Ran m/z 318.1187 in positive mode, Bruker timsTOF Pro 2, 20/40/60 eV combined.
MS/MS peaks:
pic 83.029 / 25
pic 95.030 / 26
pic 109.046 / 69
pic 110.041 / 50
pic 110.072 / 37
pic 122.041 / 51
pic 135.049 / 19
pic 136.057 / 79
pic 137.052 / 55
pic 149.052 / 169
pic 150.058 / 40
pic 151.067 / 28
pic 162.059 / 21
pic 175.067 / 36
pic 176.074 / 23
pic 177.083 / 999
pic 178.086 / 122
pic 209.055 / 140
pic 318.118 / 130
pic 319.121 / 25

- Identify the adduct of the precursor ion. [M+H]+
- Composition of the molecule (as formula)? C15H16FN5S
- Which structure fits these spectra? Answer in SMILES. CCn1c(CSc2nncn2C2CC2)nc2cc(F)ccc21
